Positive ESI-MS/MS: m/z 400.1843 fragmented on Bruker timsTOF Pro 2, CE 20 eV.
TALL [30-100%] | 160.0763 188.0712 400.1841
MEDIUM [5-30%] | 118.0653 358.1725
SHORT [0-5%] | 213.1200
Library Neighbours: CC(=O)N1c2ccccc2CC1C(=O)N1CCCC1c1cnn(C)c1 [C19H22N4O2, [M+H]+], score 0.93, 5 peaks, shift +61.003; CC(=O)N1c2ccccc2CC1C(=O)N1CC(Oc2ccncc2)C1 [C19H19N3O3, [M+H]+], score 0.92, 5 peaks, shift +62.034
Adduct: [M+H]+
Candidate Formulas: C22H23F2N3O2 (+3.0 ppm), C27H26ClN (+4.1 ppm), C16H33NO6S2 (+5.2 ppm), C28H21N3 (+8.7 ppm), C12H27ClFN9OS (+9.6 ppm); 91 CHNOPSFCl formulas within 10 ppm
Formula: C22H23F2N3O2
Rdbe: 12
Groups: amide; aniline nitrogen; benzene ring; aryl fluoride
Smiles: CC(=O)N1c2ccccc2CC1C(=O)N1CCCN(c2ccc(F)c(F)c2)CC1
